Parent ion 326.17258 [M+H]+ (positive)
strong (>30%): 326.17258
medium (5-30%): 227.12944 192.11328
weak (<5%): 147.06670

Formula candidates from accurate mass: C16H19N7O (+0.6 ppm), C14H28ClNO5 (-0.9 ppm), C16H27N3S2 (+2.0 ppm), C15H29ClFNOS (+3.3 ppm), C14H29FNO2PS (+3.8 ppm); 17 CHNOPSFCl formulas within 5 ppm. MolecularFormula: C16H19N7O. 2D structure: Cn1c(C2C(C3CC3)CCN2c2ncnn3cccc23)n[nH]c1=O. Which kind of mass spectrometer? Orbitrap ID-X. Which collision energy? NCE 20%.
